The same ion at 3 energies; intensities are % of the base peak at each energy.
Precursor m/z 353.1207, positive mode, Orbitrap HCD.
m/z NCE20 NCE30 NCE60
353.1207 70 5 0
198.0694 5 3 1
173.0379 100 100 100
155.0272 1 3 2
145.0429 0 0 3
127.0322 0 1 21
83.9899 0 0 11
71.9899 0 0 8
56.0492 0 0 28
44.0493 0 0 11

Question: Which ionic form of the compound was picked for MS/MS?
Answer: [M+H]+
Question: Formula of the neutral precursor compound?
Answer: C14H20N6OS2
Question: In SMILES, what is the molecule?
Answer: CCNc1nc(C(=O)N2CCN(c3nc(CC)ns3)CC2)cs1
